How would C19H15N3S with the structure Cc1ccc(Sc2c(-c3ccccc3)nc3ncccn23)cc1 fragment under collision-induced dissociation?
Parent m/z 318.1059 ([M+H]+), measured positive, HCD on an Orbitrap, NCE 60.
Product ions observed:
{"peakList": {"182.071": 141, "194.071": [105, "C12H8N3+"], "195.079": [393, "C12H9N3+"], "196.087": [61, "C12H10N3+"], "226.043": [1000, "C12H8N3S+"], "227.051": [471, "C12H9N3S+"], "318.106": [239, "C19H16N3S+"]}}
